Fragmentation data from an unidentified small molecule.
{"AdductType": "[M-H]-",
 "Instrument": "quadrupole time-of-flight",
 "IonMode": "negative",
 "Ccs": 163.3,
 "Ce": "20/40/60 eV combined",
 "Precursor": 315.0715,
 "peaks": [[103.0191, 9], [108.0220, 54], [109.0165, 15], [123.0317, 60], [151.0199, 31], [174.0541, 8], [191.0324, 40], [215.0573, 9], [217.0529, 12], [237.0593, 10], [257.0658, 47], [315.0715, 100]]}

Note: [M-H]- assumed; M = 315.0715 + 1.0073 = 316.0788 Da.
66 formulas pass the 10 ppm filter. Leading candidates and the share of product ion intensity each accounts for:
C12H11F3N4O3 +1.4 ppm, 100%
C9H13ClN8O3 -3.6 ppm, 100%
C15H10F2N4O2 +5.0 ppm, 100%
Coverage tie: C12H11F3N4O3 and C9H13ClN8O3. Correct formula C12H11F3N4O3, mass error +1.4 ppm, RDBE 8.
How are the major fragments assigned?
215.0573 C10H7N4O2-, loss of C2H3F3O
191.0324 C8H6F3O2-, loss of C4H4N4O
151.0199 C8H4FO2-, loss of C4H6F2N4O
123.0317 C4H3N4O-, loss of C8H7F3O2
103.0191 C7H3O-, loss of C5H7F3N4O2
This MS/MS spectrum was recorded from O=C(COc1ccccc1OCC(F)(F)F)Nc1nnc[nH]1, which has the formula C12H11F3N4O3.
